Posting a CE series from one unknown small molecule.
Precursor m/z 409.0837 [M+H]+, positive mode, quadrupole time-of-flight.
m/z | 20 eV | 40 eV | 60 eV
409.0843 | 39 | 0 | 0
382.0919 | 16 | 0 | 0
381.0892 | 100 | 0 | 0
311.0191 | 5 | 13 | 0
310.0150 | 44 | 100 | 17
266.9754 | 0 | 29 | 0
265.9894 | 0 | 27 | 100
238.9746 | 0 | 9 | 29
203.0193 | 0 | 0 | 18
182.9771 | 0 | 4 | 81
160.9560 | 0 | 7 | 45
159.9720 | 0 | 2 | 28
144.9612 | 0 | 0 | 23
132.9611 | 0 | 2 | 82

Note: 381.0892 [C17H19Cl2N4O2+] is the top peak at low CE, replaced by 265.9894 [C11H6Cl2N3O+] once the energy is high.
1. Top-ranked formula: C18H18Cl2N4O3
2. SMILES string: CCCC1C(=O)NCCN1C(=O)c1ccc(Oc2cccc(Cl)c2Cl)nn1
3. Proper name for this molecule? 4-[6-(2,3-dichlorophenoxy)pyridazine-3-carbonyl]-3-propylpiperazin-2-one
